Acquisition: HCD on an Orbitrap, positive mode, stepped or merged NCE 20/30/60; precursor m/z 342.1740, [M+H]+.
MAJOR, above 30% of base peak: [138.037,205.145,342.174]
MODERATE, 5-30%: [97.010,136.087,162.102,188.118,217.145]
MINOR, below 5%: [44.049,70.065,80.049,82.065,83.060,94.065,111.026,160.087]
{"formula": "C18H23N5S", "precursor_ion": "C18H24N5S+", "fragments": "205.145 C11H17N4+, 162.102 C9H12N3+, 138.037 C7H8NS+", "groups": "tertiary amine, piperazine, thiazole", "smiles": "c1cc(N2CCN(Cc3nc4c(s3)CCC4)CC2)nnc1C1CC1"}
